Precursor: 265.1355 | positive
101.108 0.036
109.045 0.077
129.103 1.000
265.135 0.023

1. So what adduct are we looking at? [M+H]+
2. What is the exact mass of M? 264.1274
3. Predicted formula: C14H17FN2O2
4. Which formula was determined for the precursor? C14H18FN2O2+
5. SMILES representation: C1(N(C)C(=O)Cc2cccc(F)c2)CCN(C)C1=O
6. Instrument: Bruker timsTOF Pro 2
7. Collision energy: 20 eV
8. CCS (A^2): 158.8
